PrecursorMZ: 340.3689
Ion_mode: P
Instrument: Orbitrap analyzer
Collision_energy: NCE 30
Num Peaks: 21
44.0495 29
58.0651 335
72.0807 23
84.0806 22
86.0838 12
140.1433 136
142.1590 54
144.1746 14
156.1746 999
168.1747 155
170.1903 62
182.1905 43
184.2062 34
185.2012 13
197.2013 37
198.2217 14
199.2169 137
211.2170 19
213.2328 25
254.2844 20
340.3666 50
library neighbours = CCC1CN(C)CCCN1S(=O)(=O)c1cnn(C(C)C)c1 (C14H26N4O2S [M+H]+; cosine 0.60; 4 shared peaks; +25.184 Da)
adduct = [M+H]+
neutral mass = 339.3613
formula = C21H45N3
precursor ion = C21H46N3+
rdbe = 1
class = Organoheterocyclic compounds / Diazinanes
smiles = CCCCC(CC)CN1CN(CC(CC)CCCC)CC(C)(N)C1
name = hexetidine
